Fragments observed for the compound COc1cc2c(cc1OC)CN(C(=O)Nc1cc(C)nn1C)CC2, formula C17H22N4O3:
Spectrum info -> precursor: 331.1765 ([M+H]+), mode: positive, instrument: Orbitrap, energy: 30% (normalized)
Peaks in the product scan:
138.0658 100
165.0910 6
194.1171 28
